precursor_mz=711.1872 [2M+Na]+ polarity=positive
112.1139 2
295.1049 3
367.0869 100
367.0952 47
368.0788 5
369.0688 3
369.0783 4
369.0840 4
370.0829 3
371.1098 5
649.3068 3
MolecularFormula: C15H18F2N2O3S. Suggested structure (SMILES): C=CCCC(=O)N1CCN(S(=O)(=O)c2ccc(F)cc2F)CC1. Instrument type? Bruker timsTOF Pro 2. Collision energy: 20/40/60 eV combined. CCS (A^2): 245.7.
